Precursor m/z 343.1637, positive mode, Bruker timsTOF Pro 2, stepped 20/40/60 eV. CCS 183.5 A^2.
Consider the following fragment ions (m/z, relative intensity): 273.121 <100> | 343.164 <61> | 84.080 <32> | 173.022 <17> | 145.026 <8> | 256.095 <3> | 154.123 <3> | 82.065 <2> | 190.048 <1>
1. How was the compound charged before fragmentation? [M+H]+
2. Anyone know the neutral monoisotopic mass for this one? 342.1555
3. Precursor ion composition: C17H22F3N2O2+
4. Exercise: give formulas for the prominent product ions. 273.121 C13H16F3N2O+; 173.022 C8H4F3O+; 84.080 C5H10N+
5. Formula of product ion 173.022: C8H4F3O+
6. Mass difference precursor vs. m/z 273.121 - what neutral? C4H6O
7. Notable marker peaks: 84.080 = tetrahydropyridinium (piperidine type)
8. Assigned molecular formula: C17H21F3N2O2
9. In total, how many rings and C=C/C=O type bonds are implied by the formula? 7
10. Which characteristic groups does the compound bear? amide, benzene ring, piperidine, trifluoromethyl
11. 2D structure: CC(C)C(=O)N1CCC(NC(=O)c2ccc(C(F)(F)F)cc2)CC1
